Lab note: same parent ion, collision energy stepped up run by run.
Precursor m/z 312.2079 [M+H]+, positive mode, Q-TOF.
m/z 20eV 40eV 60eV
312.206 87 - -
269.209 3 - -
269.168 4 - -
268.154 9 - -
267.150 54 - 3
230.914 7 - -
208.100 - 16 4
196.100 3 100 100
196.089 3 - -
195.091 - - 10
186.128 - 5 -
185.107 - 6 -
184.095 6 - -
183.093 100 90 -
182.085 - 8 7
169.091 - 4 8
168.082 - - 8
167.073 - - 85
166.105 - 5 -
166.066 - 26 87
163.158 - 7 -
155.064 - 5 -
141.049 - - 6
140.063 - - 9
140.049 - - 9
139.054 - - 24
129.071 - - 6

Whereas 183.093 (C12H11N2+) is the most intense fragment under gentle conditions, 196.100 (C13H12N2+) prevails under harsh ones.
- Label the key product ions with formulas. 267.150 C17H19N2O+; 208.100 C14H12N2+; 196.100 C13H12N2+; 195.091 C13H11N2+; 183.093 C12H11N2+; 167.073 C12H9N+; 166.066 C12H8N+; 139.054 C11H7+
- Composition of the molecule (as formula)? C19H25N3O
- SMILES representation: CN(C)Cc1cccc(-c2ccc(NCC3CCCO3)nc2)c1
